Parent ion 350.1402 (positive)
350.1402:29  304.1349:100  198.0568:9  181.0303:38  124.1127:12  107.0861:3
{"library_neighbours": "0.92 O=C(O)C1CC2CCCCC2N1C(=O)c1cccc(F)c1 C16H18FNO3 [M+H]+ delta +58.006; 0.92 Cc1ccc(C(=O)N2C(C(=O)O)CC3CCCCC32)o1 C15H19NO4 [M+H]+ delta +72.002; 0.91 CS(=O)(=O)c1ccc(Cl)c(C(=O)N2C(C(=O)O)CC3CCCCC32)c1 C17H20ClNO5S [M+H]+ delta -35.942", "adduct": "[M+H]+", "candidate_formulas": "C18H20FNO5 (+1.1 ppm), C10H23Cl2F2N7 (-8.8 ppm), C13H18F3N5O3 (-9.3 ppm), C10H21F2N3O8 (+9.3 ppm), C12H18F3N7S (+9.4 ppm); 68 CHNOPSFCl formulas within 10 ppm", "formula": "C18H20FNO5", "fragments": "304.1349 C17H19FNO3+; 198.0568 C9H9FNO3+; 181.0303 C9H6FO3+; 124.1127 C8H14N+", "name": "1-[3-fluoro-5-(methoxycarbonyl)benzoyl]-octahydro-1H-indole-2-carboxylic acid", "smiles": "C12CCCCC1CC(C(=O)O)N2C(=O)c1cc(F)cc(C(=O)OC)c1", "instrument": "Bruker timsTOF Pro 2", "collision_energy": "20 eV", "ccs": "181.2"}
